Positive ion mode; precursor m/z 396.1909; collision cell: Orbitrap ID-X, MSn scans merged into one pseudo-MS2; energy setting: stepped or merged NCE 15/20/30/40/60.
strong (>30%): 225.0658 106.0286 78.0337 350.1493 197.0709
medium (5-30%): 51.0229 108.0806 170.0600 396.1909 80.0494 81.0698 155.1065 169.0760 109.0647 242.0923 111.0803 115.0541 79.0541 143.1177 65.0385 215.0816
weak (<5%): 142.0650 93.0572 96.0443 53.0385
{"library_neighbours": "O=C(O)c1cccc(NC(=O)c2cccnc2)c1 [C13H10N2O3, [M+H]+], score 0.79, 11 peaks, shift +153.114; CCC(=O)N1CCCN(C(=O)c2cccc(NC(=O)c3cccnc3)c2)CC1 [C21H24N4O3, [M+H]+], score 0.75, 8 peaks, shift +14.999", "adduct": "[M+H]+", "candidate_formulas": "C17H25F4N3O3 (+1.1 ppm), C22H25N3O4 (-2.2 ppm), C15H30FN5O2S2 (+2.9 ppm), C12H26ClF4N7O (+3.2 ppm), C17H28F3N3O2S (-4.6 ppm); 39 CHNOPSFCl formulas within 5 ppm", "formula": "C22H25N3O4", "precursor_ion": "C22H26N3O4+", "rdbe": "12", "smiles": "CCOC1CC(NC(=O)c2cccc(NC(=O)c3cccnc3)c2)C12CCCO2"}
